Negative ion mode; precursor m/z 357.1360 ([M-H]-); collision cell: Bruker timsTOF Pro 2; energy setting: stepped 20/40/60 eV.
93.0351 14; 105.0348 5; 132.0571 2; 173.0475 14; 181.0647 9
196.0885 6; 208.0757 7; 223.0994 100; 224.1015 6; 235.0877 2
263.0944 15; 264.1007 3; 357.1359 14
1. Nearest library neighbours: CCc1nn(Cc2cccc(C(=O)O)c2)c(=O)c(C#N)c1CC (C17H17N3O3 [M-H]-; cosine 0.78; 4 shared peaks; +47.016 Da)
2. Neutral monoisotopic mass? 358.1430
3. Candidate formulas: C21H18N4O2 (+0.8 ppm), C13H28ClN2O5P (+2.3 ppm), C18H24F2O3S (+5.2 ppm), C13H25ClF2N4OS (+7.6 ppm); 79 CHNOPSFCl formulas within 10 ppm
4. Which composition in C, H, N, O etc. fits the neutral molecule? C21H18N4O2
5. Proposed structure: Cc1n[nH]c2ncc(NC(=O)C(Oc3ccccc3)c3ccccc3)cc12
